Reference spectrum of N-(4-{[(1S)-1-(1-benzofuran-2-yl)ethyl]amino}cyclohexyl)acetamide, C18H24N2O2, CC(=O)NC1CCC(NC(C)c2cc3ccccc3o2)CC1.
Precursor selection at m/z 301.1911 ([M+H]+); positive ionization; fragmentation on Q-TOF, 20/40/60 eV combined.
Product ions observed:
mz <- c(91.055, 115.055, 117.071, 127.055, 145.066, 157.134)
intensity <- c(0.08, 0.19, 0.21, 0.04, 1.00, 0.07)
annotation <- c("C7H7+", "C9H7+", "C9H9+", "C10H7+", "C10H9O+", "C8H17N2O+")
Ion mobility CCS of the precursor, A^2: 175.1
